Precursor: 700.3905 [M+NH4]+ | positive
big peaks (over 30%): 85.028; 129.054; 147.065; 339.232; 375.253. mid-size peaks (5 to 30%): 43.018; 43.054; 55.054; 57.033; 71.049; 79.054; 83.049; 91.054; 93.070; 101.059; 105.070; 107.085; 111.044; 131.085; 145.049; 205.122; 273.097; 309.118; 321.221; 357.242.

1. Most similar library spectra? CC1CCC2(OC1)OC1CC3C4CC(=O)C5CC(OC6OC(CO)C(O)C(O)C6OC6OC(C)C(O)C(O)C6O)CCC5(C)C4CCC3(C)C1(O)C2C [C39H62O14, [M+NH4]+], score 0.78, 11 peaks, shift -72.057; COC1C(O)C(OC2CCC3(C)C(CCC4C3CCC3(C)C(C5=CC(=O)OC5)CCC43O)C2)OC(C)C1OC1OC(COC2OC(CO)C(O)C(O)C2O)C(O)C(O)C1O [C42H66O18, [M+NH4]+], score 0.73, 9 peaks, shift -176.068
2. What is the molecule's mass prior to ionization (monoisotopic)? 682.3564
3. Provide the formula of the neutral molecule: C35H54O13
4. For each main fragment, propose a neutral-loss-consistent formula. 375.253 C23H35O4+, 339.232 C23H31O2+, 147.065 C6H11O4+
5. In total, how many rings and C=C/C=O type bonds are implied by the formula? 9
6. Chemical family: Steroid lactones
7. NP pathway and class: Terpenoids / Steroids / Cardenolides
8. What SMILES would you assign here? CC1OC(OC2CCC3(C)C(CCC4C3CCC3(C)C(C5=CC(=O)OC5)CCC43O)C2)C(OC2OC(CO)C(O)C(O)C2O)C(O)C1O
9. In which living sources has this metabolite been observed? Digitalis lanata
10. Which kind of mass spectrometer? Orbitrap ID-X, MSn scans merged into one pseudo-MS2
11. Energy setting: stepped or merged NCE 15/20/40/60
